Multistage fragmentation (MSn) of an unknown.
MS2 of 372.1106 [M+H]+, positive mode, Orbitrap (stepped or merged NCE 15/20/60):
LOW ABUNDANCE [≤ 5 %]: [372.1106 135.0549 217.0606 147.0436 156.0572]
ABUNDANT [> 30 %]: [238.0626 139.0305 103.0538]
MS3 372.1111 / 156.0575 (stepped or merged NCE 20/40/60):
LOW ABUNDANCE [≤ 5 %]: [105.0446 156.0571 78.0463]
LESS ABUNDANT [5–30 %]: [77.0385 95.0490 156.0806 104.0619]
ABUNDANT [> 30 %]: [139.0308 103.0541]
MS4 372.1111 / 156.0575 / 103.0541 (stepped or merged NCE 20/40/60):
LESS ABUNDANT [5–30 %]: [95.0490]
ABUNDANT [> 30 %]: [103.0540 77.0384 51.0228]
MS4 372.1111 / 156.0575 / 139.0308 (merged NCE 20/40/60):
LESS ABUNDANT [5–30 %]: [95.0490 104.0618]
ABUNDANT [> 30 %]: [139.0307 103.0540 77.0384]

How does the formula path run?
C19H19ClN3O3+, minus C11H8N2O3 gives C8H11ClN+, minus ClH4N gives C8H7+
C19H19ClN3O3+, minus C11H8N2O3 gives C8H11ClN+, minus H3N gives C8H8Cl+
MolecularFormula: C19H18ClN3O3
Tentative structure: O=C(CCC(=O)Nc1noc2ccccc12)NCCc1ccc(Cl)cc1
Identity: N-(1,2-BENZOXAZOL-3-YL)-N'-[2-(4-CHLOROPHENYL)ETHYL]BUTANEDIAMIDE
